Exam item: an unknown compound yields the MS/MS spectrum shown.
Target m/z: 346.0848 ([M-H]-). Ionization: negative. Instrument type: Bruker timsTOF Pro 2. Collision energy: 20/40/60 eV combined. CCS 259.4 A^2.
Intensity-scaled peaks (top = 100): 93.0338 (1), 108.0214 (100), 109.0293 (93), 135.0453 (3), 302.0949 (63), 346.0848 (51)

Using [M-H]-, the arithmetic 346.0848 + 1.0073 gives 347.0921 Da for M.
89 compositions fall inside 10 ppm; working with C18H18ClNO4 (-1.0 ppm; RDBE 10).
The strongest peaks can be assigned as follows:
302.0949 C17H17ClNO2-, loss of carbon dioxide (CO2)
109.0293 C6H5O2-, loss of C12H12ClNO2
Substructure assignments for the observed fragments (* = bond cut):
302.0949 *c1cccc(Cl)c1CN(C)CC1COc2ccccc2O1
109.0293 *Oc1ccccc1O*
Structure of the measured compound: 3-chloro-2-({[(2,3-dihydro-1,4-benzodioxin-2-yl)methyl](methyl)amino}methyl)benzoic acid, C18H18ClNO4, CN(Cc1c(Cl)cccc1C(=O)O)CC1COc2ccccc2O1.
